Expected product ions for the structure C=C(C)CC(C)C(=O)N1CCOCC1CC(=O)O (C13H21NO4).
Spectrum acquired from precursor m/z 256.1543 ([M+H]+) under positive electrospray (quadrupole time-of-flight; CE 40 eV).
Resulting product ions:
86.0601 100
83.0855 84
146.0814 18
69.0699 8
196.1331 3
130.0505 3
128.0721 2
Collision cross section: 153.4
